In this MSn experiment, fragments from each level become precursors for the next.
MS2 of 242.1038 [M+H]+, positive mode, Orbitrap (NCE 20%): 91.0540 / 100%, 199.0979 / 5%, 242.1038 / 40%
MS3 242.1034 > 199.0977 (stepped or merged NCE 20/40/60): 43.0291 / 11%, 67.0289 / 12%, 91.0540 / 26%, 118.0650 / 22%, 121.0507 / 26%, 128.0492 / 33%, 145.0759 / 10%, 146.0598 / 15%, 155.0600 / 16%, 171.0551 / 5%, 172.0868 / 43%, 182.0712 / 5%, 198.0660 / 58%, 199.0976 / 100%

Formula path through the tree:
C12H12N5O+ -(CHNO)-> C11H11N4+
{"formula": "C12H11N5O", "class": "Purines and purine derivatives", "smiles": "Nc1nc(OCc2ccccc2)c2[nH]cnc2n1", "name": "o6-benzylguanine"}
